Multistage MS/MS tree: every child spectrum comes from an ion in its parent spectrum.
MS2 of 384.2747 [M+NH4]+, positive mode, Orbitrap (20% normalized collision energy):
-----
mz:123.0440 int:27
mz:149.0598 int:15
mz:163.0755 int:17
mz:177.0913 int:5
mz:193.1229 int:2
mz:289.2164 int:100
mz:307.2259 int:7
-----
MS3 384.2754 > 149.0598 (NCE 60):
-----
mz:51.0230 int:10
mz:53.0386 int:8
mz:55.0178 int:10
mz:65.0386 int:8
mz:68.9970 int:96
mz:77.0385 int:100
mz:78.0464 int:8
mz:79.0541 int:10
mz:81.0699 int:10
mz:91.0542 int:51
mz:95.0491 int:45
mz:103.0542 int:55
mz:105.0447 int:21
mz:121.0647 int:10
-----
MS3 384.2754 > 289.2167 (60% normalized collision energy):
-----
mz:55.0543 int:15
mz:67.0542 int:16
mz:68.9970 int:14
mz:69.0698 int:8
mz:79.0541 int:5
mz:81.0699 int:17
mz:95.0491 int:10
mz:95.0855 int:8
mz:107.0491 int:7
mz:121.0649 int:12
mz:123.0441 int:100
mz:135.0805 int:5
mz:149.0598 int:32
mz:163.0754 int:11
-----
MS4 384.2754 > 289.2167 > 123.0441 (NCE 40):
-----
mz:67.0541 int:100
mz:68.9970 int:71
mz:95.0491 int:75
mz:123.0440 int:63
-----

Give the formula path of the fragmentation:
C21H38NO5+ -(C12H29NO3)-> C9H9O2+
C21H38NO5+ -(C2H9NO3)-> C19H29O2+ -(C12H22)-> C7H7O2+
{"formula": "C21H34O5", "smiles": "CC(=O)OC(CCCCCCCCCC(C)O)Cc1cc(O)cc(O)c1", "name": "[(2R,12S)-1-(3,5-dihydroxyphenyl)-12-hydroxytridecan-2-yl] acetate"}
